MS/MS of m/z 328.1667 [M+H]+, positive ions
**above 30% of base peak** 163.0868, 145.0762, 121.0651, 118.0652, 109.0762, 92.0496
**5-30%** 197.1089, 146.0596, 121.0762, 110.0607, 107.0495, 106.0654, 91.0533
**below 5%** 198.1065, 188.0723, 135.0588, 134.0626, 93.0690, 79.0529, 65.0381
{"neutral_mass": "327.1583", "candidate_formulas": "C13H24F3N3OS (+0.6 ppm), C16H26NO4P (-1.6 ppm), C18H21N3O3 (+3.5 ppm), C16H18FN7 (-4.1 ppm), C13H27F2N3S2 (-6.2 ppm); 35 CHNOPSFCl formulas within 10 ppm", "formula": "C18H21N3O3", "diagnostic_ions": "91.0533 = benzyl/tropylium", "smiles": "COC(C(=O)NCCC(=O)Nc1cccc(C)n1)c1ccccc1", "instrument": "Bruker timsTOF Pro 2", "collision_energy": "40 eV", "ccs": "174.6"}
